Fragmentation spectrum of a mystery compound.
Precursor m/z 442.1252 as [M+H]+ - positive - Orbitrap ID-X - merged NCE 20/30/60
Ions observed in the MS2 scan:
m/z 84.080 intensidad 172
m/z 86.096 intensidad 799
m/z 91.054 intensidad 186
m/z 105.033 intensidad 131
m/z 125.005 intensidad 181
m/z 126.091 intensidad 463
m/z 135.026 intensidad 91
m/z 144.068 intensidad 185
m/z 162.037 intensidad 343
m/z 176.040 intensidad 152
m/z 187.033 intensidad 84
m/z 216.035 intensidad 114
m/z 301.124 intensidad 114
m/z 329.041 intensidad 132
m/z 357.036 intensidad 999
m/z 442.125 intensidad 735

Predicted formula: C22H23N3O3S2
Which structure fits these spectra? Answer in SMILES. O=C(CSc1nc(-c2ccccc2)[nH]c1S(=O)(=O)c1ccccc1)N1CCCCC1
